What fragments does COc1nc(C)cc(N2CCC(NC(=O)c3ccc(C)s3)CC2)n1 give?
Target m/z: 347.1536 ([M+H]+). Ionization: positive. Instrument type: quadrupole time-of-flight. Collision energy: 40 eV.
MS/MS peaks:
mz: 123.056, 125.006, 140.082, 152.082, 178.098, 206.129, 347.154
rel_int: 0.048, 1.000, 0.026, 0.347, 0.049, 0.154, 0.075
assignment: C6H7N2O+, C6H5OS+, C6H10N3O+, C7H10N3O+, C9H12N3O+, C11H16N3O+, C17H23N4O2S+
